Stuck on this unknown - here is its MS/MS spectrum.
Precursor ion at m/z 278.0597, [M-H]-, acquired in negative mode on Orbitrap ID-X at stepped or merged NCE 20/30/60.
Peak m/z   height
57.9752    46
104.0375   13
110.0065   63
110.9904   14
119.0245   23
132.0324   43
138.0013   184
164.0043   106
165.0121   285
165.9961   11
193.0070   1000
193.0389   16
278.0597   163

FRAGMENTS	193.0070 C8H5N2O2S-; 165.0121 C7H5N2OS-; 164.0043 C7H4N2OS-; 138.0013 C6H4NOS-
FORMULA	C12H13N3O3S
SMILES	CC(C)NC(=O)Nc1nc2cc3c(cc2s1)OCO3
